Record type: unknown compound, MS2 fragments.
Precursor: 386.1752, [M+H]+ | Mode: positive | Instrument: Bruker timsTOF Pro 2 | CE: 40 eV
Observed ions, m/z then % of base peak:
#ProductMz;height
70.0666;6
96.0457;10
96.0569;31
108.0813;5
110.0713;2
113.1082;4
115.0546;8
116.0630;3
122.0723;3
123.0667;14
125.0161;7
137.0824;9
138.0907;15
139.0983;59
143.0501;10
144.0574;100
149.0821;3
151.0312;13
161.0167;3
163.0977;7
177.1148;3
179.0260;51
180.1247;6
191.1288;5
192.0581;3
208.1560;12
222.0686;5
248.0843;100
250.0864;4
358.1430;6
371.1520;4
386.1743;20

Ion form [M+H]+; neutral M computed as 386.1752 - 1.0073 = 385.1679.
Note: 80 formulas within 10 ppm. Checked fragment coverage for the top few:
C15H21F2N7O3 +1.4 ppm, 100%
C18H23N7OS -1.4 ppm, 100%
C20H24ClN5O +2.6 ppm, 100%
C19H24N5O2P +3.0 ppm, 100%
Fragment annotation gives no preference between C20H24ClN5O and C15H21F2N7O3; C20H24ClN5O is the formula (+2.6 ppm, RDBE 11).
Going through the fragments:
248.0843 C14H15ClNO+, loss of C6H10N4
179.0260 C10H8ClO+, loss of C10H17N5
151.0312 C9H8Cl+, loss of C11H17N5O
139.0983 C6H11N4+, loss of C14H14ClNO
138.0907 C8H12NO+, loss of C12H13ClN4
123.0667 C5H7N4+, loss of C15H18ClNO
96.0569 C4H6N3+, loss of C16H19ClN2O
Proposed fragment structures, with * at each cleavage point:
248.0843 *C1CCN(C(=O)C2CC2c2cccc(Cl)c2)C1
179.0260 *C(=O)C1CC1c1cccc(Cl)c1
151.0312 *C1CC1c1cccc(Cl)c1
139.0983 *N(C)Cc1nccc(N)n1
Result: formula C20H24ClN5O, SMILES CN(Cc1nccc(N)n1)C1CCN(C(=O)C2CC2c2cccc(Cl)c2)C1
